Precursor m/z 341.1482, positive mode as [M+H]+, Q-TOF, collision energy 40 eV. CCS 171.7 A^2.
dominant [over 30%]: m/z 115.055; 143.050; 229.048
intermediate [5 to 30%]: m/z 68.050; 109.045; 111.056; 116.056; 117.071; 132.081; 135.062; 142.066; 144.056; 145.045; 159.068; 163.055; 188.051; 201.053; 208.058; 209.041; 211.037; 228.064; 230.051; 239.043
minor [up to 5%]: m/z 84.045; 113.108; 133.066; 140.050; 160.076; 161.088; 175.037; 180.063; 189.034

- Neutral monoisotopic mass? 340.1399
- Best-matching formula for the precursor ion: C17H20F3N2O2+
- Give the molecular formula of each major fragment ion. 229.048 C11H8F3O2+, 211.037 C11H6F3O+, 201.053 C10H8F3O+
- Which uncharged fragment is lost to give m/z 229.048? C6H12N2
- Chemical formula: C17H19F3N2O2
- Tentative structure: CCN(CC(C)C#N)C(=O)C1CC1c1ccccc1OC(F)(F)F
